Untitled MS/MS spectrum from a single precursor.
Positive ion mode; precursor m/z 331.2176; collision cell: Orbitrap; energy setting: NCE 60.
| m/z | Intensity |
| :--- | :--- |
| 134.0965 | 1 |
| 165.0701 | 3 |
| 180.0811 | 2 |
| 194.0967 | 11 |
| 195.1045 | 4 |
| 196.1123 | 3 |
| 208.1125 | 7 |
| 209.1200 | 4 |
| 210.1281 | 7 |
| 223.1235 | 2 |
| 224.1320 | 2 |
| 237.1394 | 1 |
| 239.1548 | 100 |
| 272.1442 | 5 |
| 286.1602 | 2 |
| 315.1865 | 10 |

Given [M+H]+, one obtains M = 331.2176 - 1.0073 = 330.2103 Da.
5 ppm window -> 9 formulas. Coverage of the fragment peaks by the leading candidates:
C10H25F3N8O -0.1 ppm, 79%
C20H27FN2O -1.3 ppm, 81%
C23H26N2 +2.2 ppm, 100%
C13H24F2N8 +3.4 ppm, 96%
Fragment-based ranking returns C23H26N2; error = +2.2 ppm, RDBE = 12.
The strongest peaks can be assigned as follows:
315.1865 C22H23N2+, loss of CH4
272.1442 C20H18N+, loss of C3H9N
239.1548 C16H19N2+, loss of C7H8
210.1281 C15H16N+, loss of C8H11N
209.1200 C15H15N+, loss of C8H12N
208.1125 C15H14N+, loss of C8H13N
194.0967 C14H12N+, loss of C9H15N
The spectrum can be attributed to Leucomalachite green, C23H26N2, CN(C)c1ccc(C(c2ccccc2)c2ccc(N(C)C)cc2)cc1.
What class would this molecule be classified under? Benzenoids > Triphenyl compounds
